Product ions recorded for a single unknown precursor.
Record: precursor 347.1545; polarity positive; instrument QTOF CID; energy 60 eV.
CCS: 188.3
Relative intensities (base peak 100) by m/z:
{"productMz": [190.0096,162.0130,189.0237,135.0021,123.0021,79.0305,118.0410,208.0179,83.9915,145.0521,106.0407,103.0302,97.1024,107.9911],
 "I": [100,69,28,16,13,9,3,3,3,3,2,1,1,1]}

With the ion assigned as [M+H]+, the free molecule has mass 347.1545 - 1.0073 = 346.1472.
formula_candidates=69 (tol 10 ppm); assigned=C17H22N4O2S; error=+2.5 ppm; rdbe=9
Proposed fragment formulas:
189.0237 C8H5N4S+, loss of C9H18O2
162.0130 C7H4N3S+, loss of C10H19NO2
135.0021 C6H3N2S+, loss of C11H20N2O2
123.0021 C5H3N2S+, loss of C12H20N2O2
79.0305 C4H3N2+, loss of C13H20N2O2S
Substructures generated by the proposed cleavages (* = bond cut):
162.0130 *c1csc(-c2cnccn2)n1
79.0305 *c1cnccn1
Annotation: CC1CCCCC1OCCNC(=O)c1csc(-c2cnccn2)n1, C17H22N4O2S
